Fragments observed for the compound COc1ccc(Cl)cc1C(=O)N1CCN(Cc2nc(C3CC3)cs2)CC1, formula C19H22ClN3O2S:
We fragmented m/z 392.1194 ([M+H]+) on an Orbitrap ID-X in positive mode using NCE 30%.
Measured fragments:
Mass | 138.0370 | 169.0050 | 212.0472 | 267.0895 | 392.1182
RA | 694 | 711 | 51 | 999 | 180
annotation | C7H8NS+ | C8H6ClO2+ | C10H11ClNO2+ | C13H16ClN2O2+ | C19H23ClN3O2S+
